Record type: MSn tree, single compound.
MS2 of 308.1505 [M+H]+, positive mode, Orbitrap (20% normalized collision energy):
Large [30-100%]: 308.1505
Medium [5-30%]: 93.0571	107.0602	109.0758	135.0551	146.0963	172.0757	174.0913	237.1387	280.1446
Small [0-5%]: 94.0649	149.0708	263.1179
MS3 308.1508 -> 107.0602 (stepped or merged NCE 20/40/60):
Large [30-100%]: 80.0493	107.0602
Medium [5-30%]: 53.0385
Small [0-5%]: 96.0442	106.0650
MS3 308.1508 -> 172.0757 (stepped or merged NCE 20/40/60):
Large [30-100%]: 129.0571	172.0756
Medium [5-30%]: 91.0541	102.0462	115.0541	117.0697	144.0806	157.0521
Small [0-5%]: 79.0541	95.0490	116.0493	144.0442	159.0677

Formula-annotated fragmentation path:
C17H18N5O+ -(C11H11N3O)-> C6H7N2+
formula: C17H17N5O
smiles: CCc1ccc(-n2cc(C(=O)NCc3ccncc3)nn2)cc1
